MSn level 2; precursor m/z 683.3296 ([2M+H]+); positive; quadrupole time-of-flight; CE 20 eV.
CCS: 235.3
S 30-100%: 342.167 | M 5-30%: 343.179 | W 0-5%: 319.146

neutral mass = 341.1600
formula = C16H19N7O2
